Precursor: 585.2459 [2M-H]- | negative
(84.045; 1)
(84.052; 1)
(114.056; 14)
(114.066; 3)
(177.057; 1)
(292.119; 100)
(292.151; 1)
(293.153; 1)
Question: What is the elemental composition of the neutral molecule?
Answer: C15H19NO5
Question: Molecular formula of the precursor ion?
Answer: C30H37N2O10-
Question: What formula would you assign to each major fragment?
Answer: 292.119 C15H18NO5-; 114.056 C5H8NO2-
Question: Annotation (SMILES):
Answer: COc1ccc(C(CC(=O)O)NC(=O)C2CCCO2)cc1
Question: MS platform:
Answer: Bruker timsTOF Pro 2
Question: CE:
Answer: stepped 20/40/60 eV
Question: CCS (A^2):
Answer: 232.1
